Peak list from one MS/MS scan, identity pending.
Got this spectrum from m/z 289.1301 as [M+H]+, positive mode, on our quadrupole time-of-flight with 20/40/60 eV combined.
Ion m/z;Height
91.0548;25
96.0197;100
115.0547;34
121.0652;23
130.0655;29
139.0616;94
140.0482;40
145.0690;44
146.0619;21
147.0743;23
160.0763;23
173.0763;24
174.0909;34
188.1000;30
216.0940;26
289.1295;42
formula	C14H16N4O3
groups	amide; methoxy; benzene ring; morpholine
smiles	COc1cccc(C2CN(C(=O)c3c[nH]nn3)CCO2)c1
name	2-(3-methoxyphenyl)-4-(1H-1,2,3-triazole-4-carbonyl)morpholine
